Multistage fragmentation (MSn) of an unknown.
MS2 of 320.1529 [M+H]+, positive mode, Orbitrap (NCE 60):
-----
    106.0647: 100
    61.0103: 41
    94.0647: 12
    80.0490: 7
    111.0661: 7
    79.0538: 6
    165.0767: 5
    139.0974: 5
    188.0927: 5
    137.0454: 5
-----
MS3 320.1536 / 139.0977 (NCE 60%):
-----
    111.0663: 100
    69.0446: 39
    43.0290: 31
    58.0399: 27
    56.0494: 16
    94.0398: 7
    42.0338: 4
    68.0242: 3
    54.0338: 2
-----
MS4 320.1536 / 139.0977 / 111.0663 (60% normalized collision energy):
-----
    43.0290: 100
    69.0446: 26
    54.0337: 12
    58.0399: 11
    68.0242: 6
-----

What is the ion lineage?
C15H22N5OS+, minus C9H11NOS gives C6H11N4+, minus C2H4 gives C4H7N4+
Composition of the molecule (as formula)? C15H21N5OS. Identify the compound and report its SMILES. CSCCC(C(=O)Nc1n[nH]c(C2CCC2)n1)n1cccc1.
